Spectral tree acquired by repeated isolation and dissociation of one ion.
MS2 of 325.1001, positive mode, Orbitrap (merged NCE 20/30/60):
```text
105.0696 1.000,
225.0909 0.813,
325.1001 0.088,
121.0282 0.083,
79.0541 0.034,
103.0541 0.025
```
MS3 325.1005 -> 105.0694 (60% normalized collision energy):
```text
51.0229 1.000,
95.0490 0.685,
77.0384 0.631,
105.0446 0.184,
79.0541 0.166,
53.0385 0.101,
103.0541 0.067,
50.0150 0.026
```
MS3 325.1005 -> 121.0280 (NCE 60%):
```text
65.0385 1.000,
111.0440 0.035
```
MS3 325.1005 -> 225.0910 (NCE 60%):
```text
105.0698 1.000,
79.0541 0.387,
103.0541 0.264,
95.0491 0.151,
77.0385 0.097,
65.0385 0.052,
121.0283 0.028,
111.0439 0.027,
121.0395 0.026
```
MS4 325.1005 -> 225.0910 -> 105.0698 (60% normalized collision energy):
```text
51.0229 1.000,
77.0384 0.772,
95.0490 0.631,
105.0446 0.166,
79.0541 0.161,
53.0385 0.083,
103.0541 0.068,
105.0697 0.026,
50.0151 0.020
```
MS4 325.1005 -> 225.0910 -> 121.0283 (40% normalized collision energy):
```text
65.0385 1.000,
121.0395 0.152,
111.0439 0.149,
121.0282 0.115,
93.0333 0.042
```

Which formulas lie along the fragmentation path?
C18H17N2O2S+ -(C10H8N2O2S)-> C8H9+
C18H17N2O2S+ -(C11H12N2S)-> C7H5O2+
C18H17N2O2S+ -(C3H4N2S)-> C15H13O2+ -(C7H4O2)-> C8H9+
C18H17N2O2S+ -(C3H4N2S)-> C15H13O2+ -(C8H8)-> C7H5O2+
1. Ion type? [M+H]+
2. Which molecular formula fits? C18H16N2O2S
3. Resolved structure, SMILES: O=C(Nc1nccs1)c1ccc(OCCc2ccccc2)cc1
